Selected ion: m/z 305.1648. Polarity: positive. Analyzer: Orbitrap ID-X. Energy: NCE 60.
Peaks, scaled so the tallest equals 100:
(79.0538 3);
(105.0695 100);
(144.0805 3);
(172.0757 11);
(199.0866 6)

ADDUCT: [M+H]+
FORMULA: C20H20N2O
SMILES: Cc1ccc(CN2CCc3[nH]c4ccccc4c(=O)c3C2)cc1
